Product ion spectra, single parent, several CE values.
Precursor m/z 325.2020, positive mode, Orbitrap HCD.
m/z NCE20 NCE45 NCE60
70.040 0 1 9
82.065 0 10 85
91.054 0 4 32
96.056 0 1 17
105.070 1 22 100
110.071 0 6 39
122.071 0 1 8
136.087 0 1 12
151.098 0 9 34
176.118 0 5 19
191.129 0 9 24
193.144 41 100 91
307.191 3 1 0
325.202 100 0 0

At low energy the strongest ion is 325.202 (C19H25N4O+), but at high energy 105.070 (C8H9+) outgrows it.
ADDUCT	[M+H]+
FRAGMENTS	193.144 C10H17N4+, 191.129 C10H15N4+, 176.118 C10H14N3+, 151.098 C7H11N4+, 136.087 C7H10N3+, 110.071 C5H8N3+, 105.070 C8H9+, 96.056 C4H6N3+
FORMULA	C19H24N4O
SMILES	C1CC(c2nncn2C2CC2)CCN1C(=O)CCc1ccccc1
